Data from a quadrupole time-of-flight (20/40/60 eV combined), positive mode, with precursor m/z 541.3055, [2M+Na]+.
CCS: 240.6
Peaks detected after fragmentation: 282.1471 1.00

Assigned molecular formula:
C16H21NO2
